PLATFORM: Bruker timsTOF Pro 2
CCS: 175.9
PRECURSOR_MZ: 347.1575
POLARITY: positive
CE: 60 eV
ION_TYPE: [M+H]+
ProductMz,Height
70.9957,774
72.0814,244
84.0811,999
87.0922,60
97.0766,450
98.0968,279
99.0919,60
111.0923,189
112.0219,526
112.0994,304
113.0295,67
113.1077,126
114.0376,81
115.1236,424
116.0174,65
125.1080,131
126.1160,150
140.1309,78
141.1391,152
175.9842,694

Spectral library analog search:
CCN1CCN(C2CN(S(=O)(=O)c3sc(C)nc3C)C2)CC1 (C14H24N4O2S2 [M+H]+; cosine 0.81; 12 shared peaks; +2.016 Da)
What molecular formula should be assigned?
C14H26N4O2S2
Ring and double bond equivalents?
4
Output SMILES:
n1c(C)sc(S(=O)(=O)NCC(C)N2CCN(CC)CC2)c1C
